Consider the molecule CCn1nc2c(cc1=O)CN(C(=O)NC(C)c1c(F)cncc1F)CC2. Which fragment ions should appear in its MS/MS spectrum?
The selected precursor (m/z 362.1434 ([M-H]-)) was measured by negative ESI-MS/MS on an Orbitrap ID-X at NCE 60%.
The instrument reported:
41.998 ... 0.04 CNO-
74.003 ... 0.18 C5N-
94.009 ... 0.23 C5HFN-
114.016 ... 1.00 C5H2F2N-
138.036 ... 0.03
178.098 ... 0.03 C9H12N3O-
